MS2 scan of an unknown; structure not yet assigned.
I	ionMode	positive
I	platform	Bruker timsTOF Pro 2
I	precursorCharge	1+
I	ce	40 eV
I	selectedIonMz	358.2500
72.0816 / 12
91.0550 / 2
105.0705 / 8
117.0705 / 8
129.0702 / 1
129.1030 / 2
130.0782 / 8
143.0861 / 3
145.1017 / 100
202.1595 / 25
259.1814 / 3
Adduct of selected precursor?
[M+H]+
Neutral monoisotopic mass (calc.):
357.2416
What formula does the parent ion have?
C21H32N3O2+
Key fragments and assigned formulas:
202.1595 C14H20N+, 145.1017 C11H13+, 143.0861 C11H11+, 130.0782 C10H10+, 117.0705 C9H9+, 105.0705 C8H9+, 72.0816 C4H10N+
Deduce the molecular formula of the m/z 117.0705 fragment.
C9H9+
Assign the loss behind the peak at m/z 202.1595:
C7H12N2O2
Signature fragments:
91.0550 = benzyl/tropylium, 72.0816 = valine immonium
Molecular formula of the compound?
C21H31N3O2
Rings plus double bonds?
8
Functional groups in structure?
amide; primary amine; benzene ring
Proposed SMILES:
Cc1ccccc1C1CC(N(C(=O)CNC(=O)C(N)C(C)C)C2CC2)C1
